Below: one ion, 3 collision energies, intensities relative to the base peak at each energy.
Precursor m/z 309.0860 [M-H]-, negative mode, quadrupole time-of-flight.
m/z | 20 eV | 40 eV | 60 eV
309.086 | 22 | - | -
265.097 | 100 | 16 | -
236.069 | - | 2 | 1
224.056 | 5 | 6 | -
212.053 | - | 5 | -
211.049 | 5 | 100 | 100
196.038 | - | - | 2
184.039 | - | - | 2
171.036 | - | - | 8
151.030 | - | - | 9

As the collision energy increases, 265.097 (C14H12F3N2-) gives way to 211.049 (C10H6F3N2-) as the dominant ion.
{"fragments": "265.097 C14H12F3N2-, 211.049 C10H6F3N2-", "formula": "C15H13F3N2O2", "smiles": "O=C(O)C1CCN(c2ccnc3cc(C(F)(F)F)ccc23)C1"}
